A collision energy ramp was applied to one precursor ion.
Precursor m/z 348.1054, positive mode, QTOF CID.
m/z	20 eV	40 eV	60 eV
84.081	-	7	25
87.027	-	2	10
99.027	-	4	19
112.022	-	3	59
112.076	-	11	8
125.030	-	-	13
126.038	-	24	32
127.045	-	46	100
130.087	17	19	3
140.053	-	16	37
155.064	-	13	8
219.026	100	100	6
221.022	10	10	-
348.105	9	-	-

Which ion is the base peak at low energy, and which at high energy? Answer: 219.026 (C7H11N2O2S2+) and 127.045 (C6H9NS+), respectively.
ADDUCT: [M+H]+
FRAGMENTS: 219.026 C7H11N2O2S2+, 155.064 C7H11N2S+, 140.053 C7H10NS+, 130.087 C6H12NO2+, 127.045 C6H9NS+, 126.038 C6H8NS+, 125.030 C6H7NS+, 112.076 C6H10NO+
FORMULA: C13H21N3O4S2
SMILES: c1nc(CCNS(=O)(=O)N2CCCC(C(=O)O)C2)sc1CC
NAME: 1-{[2-(5-ethyl-1,3-thiazol-2-yl)ethyl]sulfamoyl}piperidine-3-carboxylic acid
